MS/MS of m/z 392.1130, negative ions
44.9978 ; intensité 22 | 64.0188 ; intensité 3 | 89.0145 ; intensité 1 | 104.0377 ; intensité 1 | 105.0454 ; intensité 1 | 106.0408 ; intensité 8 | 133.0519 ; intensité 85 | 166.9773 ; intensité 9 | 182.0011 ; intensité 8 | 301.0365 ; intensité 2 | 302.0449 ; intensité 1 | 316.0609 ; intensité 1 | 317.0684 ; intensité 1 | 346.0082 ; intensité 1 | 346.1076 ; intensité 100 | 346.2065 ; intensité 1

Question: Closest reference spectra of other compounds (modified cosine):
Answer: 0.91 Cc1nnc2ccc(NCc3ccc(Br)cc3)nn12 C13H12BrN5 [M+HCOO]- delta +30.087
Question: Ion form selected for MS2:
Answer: [M+HCOO]-
Question: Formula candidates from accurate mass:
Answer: C16H18ClN5O2 (-0.3 ppm), C16H26ClNOS2 (+1.0 ppm), C13H22Cl2F3N3 (+1.5 ppm), C13H27ClFNO2S2 (-2.2 ppm), C19H16F3NO2 (+4.3 ppm); 38 CHNOPSFCl formulas within 5 ppm
Question: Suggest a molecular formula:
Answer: C16H18ClN5O2
Question: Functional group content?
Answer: methoxy, benzene ring, aryl chloride
Question: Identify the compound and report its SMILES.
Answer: CCOc1c(Cl)cc(CNc2ccc3nc(C)nn3n2)cc1OC
Question: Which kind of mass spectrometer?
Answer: Orbitrap ID-X, MSn scans merged into one pseudo-MS2
Question: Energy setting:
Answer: stepped or merged NCE 15/20/40/60
